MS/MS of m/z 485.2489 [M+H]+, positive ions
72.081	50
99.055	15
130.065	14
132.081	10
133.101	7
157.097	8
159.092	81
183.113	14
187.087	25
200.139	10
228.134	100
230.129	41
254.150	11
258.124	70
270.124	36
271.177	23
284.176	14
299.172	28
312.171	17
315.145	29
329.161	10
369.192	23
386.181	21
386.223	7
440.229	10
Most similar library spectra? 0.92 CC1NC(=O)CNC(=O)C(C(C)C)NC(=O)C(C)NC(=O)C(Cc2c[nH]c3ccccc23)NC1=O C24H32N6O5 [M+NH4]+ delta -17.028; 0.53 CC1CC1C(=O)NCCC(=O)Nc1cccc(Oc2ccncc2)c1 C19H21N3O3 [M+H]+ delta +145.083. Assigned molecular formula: C24H32N6O5. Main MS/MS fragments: 159.092 C10H11N2+; 132.081 C9H10N+; 130.065 C9H8N+; 72.081 C4H10N+. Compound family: Organic acids and derivatives / Carboxylic acids and derivatives. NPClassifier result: Amino acids and Peptides / Oligopeptides / Cyclic peptides. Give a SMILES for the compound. CC1NC(=O)C(Cc2c[nH]c3ccccc23)NC(=O)C(C)NC(=O)C(C(C)C)NC(=O)CNC1=O. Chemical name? Segetalin b. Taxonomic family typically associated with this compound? Caryophyllaceae. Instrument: Orbitrap ID-X. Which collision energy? NCE 30.
